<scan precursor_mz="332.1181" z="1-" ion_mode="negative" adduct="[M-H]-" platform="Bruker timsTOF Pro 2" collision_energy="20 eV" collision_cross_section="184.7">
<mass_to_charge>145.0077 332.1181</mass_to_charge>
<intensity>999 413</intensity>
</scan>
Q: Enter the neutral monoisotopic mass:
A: 333.1259
Q: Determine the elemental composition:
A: C15H19N5O2S
Q: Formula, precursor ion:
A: C15H18N5O2S-
Q: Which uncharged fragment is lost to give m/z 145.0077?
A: C11H13N3
Q: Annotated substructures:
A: aniline nitrogen, sulfonamide, benzene ring, imidazole, pyrazole
Q: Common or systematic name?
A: N-(2-tert-butyl-1H-1,3-benzodiazol-5-yl)-1-methyl-1H-pyrazole-4-sulfonamide
Q: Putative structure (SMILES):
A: c1(NS(=O)(=O)c2cnn(C)c2)ccc2[nH]c(C(C)(C)C)nc2c1
